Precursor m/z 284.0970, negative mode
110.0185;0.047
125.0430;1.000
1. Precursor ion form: [M-H]-
2. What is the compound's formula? C13H19NO4S
3. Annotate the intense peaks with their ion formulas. 125.0430 C7H9S-, 110.0185 C6H6S-
4. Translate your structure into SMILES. COCCC(NC(=O)c1ccc(C(C)C)s1)C(=O)O
5. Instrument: Bruker timsTOF Pro 2
6. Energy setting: 40 eV
7. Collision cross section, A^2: 186.8
